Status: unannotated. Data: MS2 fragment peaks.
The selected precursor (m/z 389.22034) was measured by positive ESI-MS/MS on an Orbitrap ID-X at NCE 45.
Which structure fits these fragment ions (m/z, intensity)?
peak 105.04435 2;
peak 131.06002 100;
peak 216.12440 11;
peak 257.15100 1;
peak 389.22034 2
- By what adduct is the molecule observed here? [M+H]+
- Write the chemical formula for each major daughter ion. 216.12440 C11H14N5+, 131.06002 C8H7N2+
- Annotate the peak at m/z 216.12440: C11H14N5+
- The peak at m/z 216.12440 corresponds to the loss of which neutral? C10H11N3
- Which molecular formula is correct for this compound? C21H24N8
- Double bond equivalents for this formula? 14
- Output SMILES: c1(C)cc(C)nn1-c1cc(N2CCN(Cc3cn4ccccc4n3)CC2)ncn1
